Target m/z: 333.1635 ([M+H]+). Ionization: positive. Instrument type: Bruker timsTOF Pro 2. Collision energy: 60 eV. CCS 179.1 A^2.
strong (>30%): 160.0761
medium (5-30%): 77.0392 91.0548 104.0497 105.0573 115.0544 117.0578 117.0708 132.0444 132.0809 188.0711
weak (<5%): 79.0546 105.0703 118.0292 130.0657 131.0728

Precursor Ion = C18H25N2O2S+
Formula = C18H24N2O2S
Groups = amide; lactam; thioether; benzene ring
Smiles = CSC1CCCCN(C(=O)c2cccc(N3CCCC3=O)c2)C1
